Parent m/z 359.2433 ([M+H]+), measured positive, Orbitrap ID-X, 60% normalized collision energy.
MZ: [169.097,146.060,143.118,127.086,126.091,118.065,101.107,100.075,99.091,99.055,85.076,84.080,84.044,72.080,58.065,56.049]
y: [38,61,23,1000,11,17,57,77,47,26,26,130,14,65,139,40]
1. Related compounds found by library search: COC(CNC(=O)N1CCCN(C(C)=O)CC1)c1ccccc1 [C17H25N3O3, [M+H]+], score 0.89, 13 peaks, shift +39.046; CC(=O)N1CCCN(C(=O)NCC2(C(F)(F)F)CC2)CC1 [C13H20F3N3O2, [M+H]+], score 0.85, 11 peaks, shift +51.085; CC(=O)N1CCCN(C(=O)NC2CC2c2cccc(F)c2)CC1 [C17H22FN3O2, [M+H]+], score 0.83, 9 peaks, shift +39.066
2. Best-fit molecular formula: C20H30N4O2
3. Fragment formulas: 127.086 C6H11N2O+; 100.075 C5H10NO+; 84.080 C5H10N+; 72.080 C4H10N+; 58.065 C3H8N+
4. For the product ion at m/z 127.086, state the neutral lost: C14H20N2O
5. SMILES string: CC(=O)N1CCCN(C(=O)NCC(c2ccccc2)N2CCCC2)CC1
